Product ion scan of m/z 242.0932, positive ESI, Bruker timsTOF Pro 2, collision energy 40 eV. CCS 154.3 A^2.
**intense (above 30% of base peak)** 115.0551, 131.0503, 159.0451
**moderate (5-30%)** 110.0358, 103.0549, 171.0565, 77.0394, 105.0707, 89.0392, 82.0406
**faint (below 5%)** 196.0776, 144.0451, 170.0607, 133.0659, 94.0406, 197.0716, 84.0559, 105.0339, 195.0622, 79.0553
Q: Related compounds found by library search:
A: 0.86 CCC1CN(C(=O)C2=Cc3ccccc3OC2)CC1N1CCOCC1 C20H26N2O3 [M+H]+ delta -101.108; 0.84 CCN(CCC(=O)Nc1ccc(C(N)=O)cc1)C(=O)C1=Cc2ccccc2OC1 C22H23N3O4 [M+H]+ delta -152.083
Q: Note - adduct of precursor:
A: [M+H]+
Q: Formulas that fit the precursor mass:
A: C10H12FN3O3 (-1.4 ppm), C13H11N3O2 (+3.3 ppm), C8H11F4N3O (+8.7 ppm); 14 CHNOPSFCl formulas within 10 ppm
Q: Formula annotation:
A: C13H11N3O2
Q: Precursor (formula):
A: C13H12N3O2+
Q: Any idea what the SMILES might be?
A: O=C(Nc1cc[nH]n1)C1=Cc2ccccc2OC1
